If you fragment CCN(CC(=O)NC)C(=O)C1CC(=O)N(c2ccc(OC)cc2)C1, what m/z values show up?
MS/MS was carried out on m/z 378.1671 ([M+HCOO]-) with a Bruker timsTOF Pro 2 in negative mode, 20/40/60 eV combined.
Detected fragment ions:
mz,intensity,label
107.0372,10,C6H5NO-
111.0330,9,C5H5NO2-
115.0886,26,C5H11N2O-
122.0620,2,C7H8NO-
126.0568,7,C6H8NO2-
134.0243,5,C7H4NO2-
140.0718,16,C7H10NO2-
152.0713,9,C8H10NO2-
167.0809,3,
201.0423,12,
207.1139,3,C11H15N2O2-
216.0662,60,C12H10NO3-
275.1401,20,C15H19N2O3-
332.1613,100,C17H22N3O4-
Collision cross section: 194.8
